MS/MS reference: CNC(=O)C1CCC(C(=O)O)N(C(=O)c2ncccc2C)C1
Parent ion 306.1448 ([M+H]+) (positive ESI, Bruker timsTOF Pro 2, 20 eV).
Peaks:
92.0503 2 C6H6N+
120.0452 2 C7H6NO+
124.0766 2 C7H10NO+
141.1030 10 C7H13N2O+
169.0981 7 C8H13N2O2+
260.1401 100 C14H18N3O2+
288.1352 7 C15H18N3O3+
306.1460 9 C15H20N3O4+
